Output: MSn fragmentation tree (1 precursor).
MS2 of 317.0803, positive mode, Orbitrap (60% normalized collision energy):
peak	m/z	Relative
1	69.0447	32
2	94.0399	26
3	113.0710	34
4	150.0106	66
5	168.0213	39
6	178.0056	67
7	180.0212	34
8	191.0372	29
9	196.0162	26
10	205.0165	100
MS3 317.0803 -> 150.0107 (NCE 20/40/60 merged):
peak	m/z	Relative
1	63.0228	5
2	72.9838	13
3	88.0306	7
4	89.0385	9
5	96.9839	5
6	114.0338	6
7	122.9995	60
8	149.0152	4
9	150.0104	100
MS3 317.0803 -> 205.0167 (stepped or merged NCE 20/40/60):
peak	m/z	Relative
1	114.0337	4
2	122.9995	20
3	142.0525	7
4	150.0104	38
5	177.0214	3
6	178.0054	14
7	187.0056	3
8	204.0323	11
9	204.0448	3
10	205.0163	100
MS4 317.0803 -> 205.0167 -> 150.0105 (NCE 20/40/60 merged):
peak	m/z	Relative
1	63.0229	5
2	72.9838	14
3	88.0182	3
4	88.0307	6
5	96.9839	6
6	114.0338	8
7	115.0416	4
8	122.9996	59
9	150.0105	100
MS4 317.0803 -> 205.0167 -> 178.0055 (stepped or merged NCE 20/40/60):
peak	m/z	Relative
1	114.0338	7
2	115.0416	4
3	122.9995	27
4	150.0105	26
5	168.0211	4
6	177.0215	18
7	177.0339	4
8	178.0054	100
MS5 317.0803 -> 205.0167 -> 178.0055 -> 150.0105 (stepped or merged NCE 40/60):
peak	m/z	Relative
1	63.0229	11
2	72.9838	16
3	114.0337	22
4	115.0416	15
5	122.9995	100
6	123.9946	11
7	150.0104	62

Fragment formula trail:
C15H14ClN4O2+ -(C5H8N2O)-> C10H6ClN2O+ -(C2HNO)-> C8H5ClN+
C15H14ClN4O2+ -(C5H8N2O)-> C10H6ClN2O+ -(CHN)-> C9H5ClNO+ -(CO)-> C8H5ClN+
Question: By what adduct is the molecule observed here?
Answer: [M+H]+
Question: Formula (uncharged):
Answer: C15H13ClN4O2
Question: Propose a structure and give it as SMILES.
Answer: Clc1ccc2c(c1)C=Nc1c(ncnc1N1CCOCC1)O2
